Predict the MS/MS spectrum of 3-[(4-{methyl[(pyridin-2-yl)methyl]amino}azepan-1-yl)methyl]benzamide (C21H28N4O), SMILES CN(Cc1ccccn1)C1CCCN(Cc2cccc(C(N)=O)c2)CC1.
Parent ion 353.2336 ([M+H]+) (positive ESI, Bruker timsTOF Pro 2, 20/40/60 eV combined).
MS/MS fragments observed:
# above 30% of base peak
134.0607, 231.1501
# 5-30%
106.0655, 177.1029
# below 5%
79.0545, 96.0812, 353.2337
